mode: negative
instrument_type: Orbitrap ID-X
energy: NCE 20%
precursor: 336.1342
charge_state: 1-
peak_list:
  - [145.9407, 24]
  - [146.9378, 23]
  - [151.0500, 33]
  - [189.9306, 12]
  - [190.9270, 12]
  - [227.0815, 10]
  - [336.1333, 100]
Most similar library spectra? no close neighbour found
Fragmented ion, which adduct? [M-H]-
Candidate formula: C19H19N3O3
Annotate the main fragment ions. 227.0815 C13H11N2O2-; 151.0500 C7H7N2O2-
Compound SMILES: c1c(C(=O)NCCc2coc(-c3ccc(C)cc3)n2)ccc(=O)n1C
